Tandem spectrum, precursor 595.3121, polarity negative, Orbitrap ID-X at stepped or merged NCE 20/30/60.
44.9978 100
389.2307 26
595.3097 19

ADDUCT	[M+HCOO]-
NEUTRAL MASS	550.3142
FORMULA	C30H46O9
PRECURSOR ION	C31H47O11-
SMILES	COC1C(O)C(C)OC(OC2CC(O)C3(C)C(CCC4C3CCC3(C)C(C5=CC(=O)OC5)CCC43O)C2)C1O
NAME	Acovenoside A
MAIN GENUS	Acokanthera
